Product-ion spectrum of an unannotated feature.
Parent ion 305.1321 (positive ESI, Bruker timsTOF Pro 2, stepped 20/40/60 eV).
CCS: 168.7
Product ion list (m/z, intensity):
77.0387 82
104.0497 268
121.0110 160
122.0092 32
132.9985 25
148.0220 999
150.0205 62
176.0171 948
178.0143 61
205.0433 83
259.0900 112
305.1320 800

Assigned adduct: [M+H]+. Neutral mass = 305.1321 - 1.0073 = 304.1248 Da.
Neutral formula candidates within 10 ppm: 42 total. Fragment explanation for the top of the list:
C7H22FN6O2PS +0.5 ppm, 76%
C10H19F3N2O5 +0.7 ppm, 78%
C16H20N2O2S +0.9 ppm, 94%
The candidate C16H20N2O2S wins on explained fragment intensity; error +0.9 ppm, RDBE 8.
The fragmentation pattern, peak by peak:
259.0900 C14H15N2OS+, loss of ethanol (C2H6O)
205.0433 C10H9N2OS+, loss of C6H12O
176.0171 C9H6NOS+, loss of C7H15NO
148.0220 C8H6NS+, loss of C8H15NO2
77.0387 C6H5+, loss of C10H16N2O2S; phenyl
Proposed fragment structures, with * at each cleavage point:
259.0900 *CC1CCN(C(=O)c2nsc3ccc(C)cc23)C1
176.0171 *C(=O)c1nsc2ccc(C)cc12
148.0220 *c1nsc2ccc(C)cc12
ID: CCOCC1CCN(C(=O)c2nsc3ccc(C)cc23)C1  FORMULA: C16H20N2O2S
Isomeric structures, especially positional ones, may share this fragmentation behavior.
